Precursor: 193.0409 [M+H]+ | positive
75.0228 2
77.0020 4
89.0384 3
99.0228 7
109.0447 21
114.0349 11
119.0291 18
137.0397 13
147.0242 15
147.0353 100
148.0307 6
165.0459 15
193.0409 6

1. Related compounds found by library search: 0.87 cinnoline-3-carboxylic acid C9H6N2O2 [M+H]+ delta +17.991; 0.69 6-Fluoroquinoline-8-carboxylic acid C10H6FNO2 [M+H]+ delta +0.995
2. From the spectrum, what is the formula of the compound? C9H5FN2O2
3. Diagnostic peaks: 109.0447 = fluorobenzyl
4. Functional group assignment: carboxylic acid, benzene ring, aryl fluoride
5. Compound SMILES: O=C(O)c1cc2ccc(F)cc2nn1
6. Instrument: Orbitrap ID-X
7. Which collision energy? NCE 45%
